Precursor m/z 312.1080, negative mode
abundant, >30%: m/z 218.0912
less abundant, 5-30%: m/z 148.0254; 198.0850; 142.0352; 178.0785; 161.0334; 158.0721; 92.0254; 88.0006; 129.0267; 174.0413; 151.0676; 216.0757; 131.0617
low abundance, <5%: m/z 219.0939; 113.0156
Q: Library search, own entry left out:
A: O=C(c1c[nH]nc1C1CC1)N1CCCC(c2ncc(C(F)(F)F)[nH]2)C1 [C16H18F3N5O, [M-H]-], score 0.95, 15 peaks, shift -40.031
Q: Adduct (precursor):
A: [M-H]-
Q: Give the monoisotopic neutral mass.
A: 313.1150
Q: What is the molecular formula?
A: C13H14F3N5O
Q: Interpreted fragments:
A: 218.0912 C9H11F3N3-; 198.0850 C9H10F2N3-; 178.0785 C9H9FN3-; 161.0334 C6H4F3N2-; 158.0721 C9H8N3-; 151.0676 C8H8FN2-; 129.0267 C5H3F2N2-; 92.0254 C4H2N3-
Q: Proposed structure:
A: c1(C(F)(F)F)cnc(C2CCCN(C(=O)c3cc[nH]n3)C2)[nH]1
Q: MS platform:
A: Bruker timsTOF Pro 2
Q: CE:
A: 60 eV
Q: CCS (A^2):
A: 164.5
